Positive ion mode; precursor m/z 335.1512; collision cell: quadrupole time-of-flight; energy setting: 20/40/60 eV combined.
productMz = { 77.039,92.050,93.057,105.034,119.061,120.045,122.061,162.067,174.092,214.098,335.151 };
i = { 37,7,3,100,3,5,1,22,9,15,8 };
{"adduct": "[M+H]+", "formula": "C19H18N4O2", "groups": "amide, benzene ring, pyridine", "smiles": "Cc1ccc(-c2nc(C3(NC(=O)c4ccccc4)CCC3)no2)cn1"}
